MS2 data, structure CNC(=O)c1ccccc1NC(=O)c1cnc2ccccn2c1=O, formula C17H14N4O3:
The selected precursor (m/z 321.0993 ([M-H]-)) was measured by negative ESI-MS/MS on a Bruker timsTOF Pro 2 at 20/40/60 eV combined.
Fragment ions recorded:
# major (above 30% of base peak)
117.046 [C7H5N2-]
# moderate (5-30%)
145.040 [C8H5N2O-], 117.053, 183.057
